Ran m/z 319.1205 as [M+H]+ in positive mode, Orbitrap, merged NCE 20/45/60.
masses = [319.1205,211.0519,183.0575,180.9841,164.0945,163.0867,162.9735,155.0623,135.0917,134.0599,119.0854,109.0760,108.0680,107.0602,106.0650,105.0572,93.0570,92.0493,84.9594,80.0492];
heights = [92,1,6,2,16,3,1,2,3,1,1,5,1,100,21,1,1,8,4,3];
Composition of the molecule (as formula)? C17H19ClN2O2
Rings/DBs: 9
Detected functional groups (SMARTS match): amide, benzene ring, pyridine, aryl chloride
What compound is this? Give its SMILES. Cc1cc(OC(C)C(=O)NCc2cccnc2)cc(C)c1Cl
